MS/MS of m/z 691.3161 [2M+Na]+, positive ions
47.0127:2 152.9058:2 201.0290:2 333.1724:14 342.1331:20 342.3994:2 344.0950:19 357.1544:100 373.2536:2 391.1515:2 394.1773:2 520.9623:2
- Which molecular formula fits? C16H22N4O4
- Suggested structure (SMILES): COCCn1ccc(NC(=O)NCc2cccc(OC)c2OC)n1
- Which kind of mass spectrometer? Bruker timsTOF Pro 2
- Energy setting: 60 eV
- CCS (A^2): 248.1
